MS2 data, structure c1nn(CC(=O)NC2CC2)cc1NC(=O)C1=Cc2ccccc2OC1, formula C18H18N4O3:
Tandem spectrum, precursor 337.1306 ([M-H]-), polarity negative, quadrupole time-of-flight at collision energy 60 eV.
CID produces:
ion 131.051: 1.000
ion 130.043: 0.354
ion 108.020: 0.106
ion 103.055: 0.099
ion 107.013: 0.054
ion 92.026: 0.043
ion 117.035: 0.043
Collision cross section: 188.4
